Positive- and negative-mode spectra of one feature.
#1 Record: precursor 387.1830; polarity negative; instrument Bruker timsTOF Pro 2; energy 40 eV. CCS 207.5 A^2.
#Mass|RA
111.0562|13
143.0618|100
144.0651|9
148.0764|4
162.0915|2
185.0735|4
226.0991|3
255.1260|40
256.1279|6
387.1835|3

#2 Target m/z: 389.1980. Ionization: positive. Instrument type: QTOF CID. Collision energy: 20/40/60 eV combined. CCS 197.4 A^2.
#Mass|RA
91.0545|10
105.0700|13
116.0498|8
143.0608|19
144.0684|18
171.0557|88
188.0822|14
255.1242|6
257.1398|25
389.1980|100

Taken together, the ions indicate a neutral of 388.1903 from 387.1830 as [M-H]-, 388.1907 from 389.1980 as [M+H]+.
{"formula": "C23H24N4O2", "fragments": "from the [M+H]+ precursor, 257.1398 C14H17N4O+; 188.0822 C10H10N3O+; 171.0557 C10H7N2O+; 144.0684 C9H8N2+; 143.0608 C9H7N2+", "smiles": "O=C(NC1CCN(C(=O)CCc2ccccc2)C1)c1ccc(-n2ccnc2)cc1", "name": "4-(1H-imidazol-1-yl)-N-[1-(3-phenylpropanoyl)pyrrolidin-3-yl]benzamide"}
